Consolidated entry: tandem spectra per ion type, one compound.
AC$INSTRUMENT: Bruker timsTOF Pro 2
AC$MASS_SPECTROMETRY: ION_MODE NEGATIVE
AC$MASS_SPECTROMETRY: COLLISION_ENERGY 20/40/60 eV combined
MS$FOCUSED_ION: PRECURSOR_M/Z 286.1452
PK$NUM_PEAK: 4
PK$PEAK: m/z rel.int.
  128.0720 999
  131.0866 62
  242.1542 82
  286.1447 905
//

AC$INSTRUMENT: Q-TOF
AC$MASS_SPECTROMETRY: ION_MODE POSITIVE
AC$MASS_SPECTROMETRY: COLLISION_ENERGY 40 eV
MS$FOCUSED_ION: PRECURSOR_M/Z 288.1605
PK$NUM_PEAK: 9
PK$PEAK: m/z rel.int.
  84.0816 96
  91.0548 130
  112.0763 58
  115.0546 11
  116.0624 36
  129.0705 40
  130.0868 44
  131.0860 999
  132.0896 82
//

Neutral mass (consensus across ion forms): 287.1525 from 286.1452 as [M-H]-, 287.1532 from 288.1605 as [M+H]+
Question: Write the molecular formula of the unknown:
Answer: C17H21NO3
Question: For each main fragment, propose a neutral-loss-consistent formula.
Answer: from the [M-H]- precursor, 242.1542 C16H20NO-, 131.0866 C10H11-, 128.0720 C6H10NO2-
Question: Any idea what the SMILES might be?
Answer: CC1(C(=O)O)CCN(C(=O)C2CCCc3ccccc32)C1
